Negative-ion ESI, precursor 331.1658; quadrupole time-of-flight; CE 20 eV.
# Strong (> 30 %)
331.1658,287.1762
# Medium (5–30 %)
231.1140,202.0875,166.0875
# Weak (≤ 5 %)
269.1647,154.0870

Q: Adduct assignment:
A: [M-H]-
Q: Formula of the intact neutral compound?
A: C18H24N2O4
Q: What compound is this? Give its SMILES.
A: Cc1cc(C)c(C(=O)O)cc1NC(=O)C1CC(=O)N(CC(C)C)C1
Q: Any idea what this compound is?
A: 2,4-dimethyl-5-[1-(2-methylpropyl)-5-oxopyrrolidine-3-amido]benzoic acid
